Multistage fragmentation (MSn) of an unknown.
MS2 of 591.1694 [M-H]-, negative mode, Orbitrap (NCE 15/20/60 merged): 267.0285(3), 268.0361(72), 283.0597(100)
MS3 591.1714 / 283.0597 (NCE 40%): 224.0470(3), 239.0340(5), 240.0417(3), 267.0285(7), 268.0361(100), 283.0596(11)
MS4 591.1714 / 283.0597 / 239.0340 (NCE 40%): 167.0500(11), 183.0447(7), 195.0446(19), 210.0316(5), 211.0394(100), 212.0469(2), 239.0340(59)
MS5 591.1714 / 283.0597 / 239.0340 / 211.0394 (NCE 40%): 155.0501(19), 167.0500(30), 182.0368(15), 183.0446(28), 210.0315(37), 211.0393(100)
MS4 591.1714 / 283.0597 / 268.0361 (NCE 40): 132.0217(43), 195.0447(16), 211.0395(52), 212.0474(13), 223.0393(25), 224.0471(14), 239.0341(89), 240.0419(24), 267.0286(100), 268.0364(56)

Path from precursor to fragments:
C28H31O14-, minus C12H20O9 gives C16H11O5-, minus C2H4O gives C14H7O4-, minus CO gives C13H7O3-
C28H31O14-, minus C12H20O9 gives C16H11O5-, minus CH3 gives C15H8O5-
Formula	C28H32O14
Smiles	COc1ccc(-c2coc3cc(OC4OC(COC5OC(C)C(O)C(O)C5O)C(O)C(O)C4O)cc(O)c3c2=O)cc1
